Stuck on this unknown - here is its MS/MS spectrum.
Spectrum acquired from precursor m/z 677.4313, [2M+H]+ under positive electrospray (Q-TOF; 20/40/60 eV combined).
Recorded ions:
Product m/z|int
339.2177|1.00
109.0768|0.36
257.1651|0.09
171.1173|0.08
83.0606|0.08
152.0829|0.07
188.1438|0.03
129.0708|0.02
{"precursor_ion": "C40H53N8O2+", "fragments": "339.2177 C20H27N4O+, 257.1651 C16H21N2O+, 171.1173 C13H15+, 109.0768 C6H9N2+, 83.0606 C4H7N2+", "formula": "C20H26N4O", "groups": "urea; benzene ring; pyrazole", "smiles": "CC(NC(=O)NCC1CC12CCCc1ccccc12)c1cnn(C)c1"}
